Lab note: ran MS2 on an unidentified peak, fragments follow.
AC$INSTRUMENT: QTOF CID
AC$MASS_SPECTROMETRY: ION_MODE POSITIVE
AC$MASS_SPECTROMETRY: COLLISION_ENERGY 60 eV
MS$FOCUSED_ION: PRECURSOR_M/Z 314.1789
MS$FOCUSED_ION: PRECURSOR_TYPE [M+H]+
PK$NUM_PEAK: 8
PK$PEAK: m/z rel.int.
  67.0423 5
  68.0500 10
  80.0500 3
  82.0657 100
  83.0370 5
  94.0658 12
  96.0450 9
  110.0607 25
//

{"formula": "C16H27NO3S", "smiles": "Cc1noc(C)c1CS(=O)(=O)CCC1CC(C)CC(C)C1"}
